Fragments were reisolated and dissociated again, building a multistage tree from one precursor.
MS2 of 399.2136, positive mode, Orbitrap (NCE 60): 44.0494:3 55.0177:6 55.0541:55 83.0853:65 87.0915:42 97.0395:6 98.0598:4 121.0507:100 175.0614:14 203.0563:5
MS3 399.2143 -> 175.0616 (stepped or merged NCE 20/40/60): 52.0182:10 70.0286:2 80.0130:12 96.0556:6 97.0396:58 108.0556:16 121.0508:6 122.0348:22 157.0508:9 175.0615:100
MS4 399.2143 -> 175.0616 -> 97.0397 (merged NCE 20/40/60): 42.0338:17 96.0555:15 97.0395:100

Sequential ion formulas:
C20H27N6O3+ -(C12H20N2O2)-> C8H7N4O+ -(C4H2N2)-> C4H5N2O+
- Ionized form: [M+H]+
- Chemical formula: C20H26N6O3
- Connectivity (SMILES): O=C(CCc1nc(-c2ncccn2)no1)N1CCN(C(=O)C2CCCCC2)CC1
